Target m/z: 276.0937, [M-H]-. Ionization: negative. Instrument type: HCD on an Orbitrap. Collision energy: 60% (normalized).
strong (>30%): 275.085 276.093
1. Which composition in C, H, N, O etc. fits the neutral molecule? C17H12FN3
2. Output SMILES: N#Cc1c(N)[nH]c2cc(C=Cc3cccc(F)c3)ccc12
